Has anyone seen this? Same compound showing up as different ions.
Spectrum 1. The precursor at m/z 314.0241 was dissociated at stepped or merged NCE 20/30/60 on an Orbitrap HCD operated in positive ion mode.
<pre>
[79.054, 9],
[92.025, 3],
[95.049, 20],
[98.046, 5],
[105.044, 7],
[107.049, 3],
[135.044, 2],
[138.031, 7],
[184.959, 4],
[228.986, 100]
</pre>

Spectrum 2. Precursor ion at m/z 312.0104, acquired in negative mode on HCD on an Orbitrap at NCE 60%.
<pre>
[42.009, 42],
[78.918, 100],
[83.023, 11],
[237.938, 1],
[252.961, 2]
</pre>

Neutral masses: 313.0168 from 314.0241 as [M+H]+, 313.0177 from 312.0104 as [M-H]-.
Molecular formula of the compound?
C10H12BrN5O2
Peak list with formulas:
from the [M-H]- precursor, 83.023 CHN5-, 78.918 Br-
Structure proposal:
COc1cc(CNc2nn[nH]n2)cc(Br)c1OC
